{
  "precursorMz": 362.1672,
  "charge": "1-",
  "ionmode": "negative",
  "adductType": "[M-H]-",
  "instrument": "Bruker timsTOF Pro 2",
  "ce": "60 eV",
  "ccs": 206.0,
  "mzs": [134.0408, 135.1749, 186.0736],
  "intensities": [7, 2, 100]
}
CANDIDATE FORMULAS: C22H22FN3O (-0.6 ppm), C25H21N3 (+2.6 ppm), C19H26ClN3O2 (+8.6 ppm), C18H28ClF2NO2 (-8.8 ppm); 53 CHNOPSFCl formulas within 10 ppm
FORMULA: C22H22FN3O
SMILES: c1cc(C(=O)NC)ccc1CN1CC=C(c2c[nH]c3cc(F)ccc23)CC1
